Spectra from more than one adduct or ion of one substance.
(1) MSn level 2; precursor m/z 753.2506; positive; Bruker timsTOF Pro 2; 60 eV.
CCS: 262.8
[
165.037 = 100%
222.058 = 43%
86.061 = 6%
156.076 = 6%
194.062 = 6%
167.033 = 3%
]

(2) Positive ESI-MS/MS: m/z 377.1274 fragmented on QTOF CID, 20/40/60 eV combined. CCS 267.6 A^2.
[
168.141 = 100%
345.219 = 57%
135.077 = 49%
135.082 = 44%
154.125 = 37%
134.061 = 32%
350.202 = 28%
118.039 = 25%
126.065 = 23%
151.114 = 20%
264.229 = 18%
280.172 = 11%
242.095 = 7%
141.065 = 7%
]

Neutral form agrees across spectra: 376.1217 from 753.2506 as [2M+H]+, 376.1201 from 377.1274 as [M+H]+.
1. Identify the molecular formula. C17H20N4O4S
2. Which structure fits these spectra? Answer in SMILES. O=C(NCC(=O)N1CCOCC1c1ncon1)c1cc2c(s1)CCCC2
3. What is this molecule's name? N-{2-[3-(1,2,4-oxadiazol-3-yl)morpholin-4-yl]-2-oxoethyl}-4,5,6,7-tetrahydro-1-benzothiophene-2-carboxamide
